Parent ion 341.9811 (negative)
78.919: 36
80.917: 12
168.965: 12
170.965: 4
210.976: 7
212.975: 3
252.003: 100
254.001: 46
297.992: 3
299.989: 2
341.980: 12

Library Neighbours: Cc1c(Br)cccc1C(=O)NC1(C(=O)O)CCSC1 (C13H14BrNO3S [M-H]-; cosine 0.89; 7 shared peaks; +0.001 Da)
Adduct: [M-H]-
Neutral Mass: 342.9878
Formula: C13H14BrNO3S
Neutral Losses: CO2 (carbon dioxide) to 297.992
Smiles: c1(Br)ccc(C(=O)NC2(C(=O)O)CCSC2)c(C)c1
Instrument: Bruker timsTOF Pro 2
Collision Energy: 20/40/60 eV combined
Ccs: 172.1
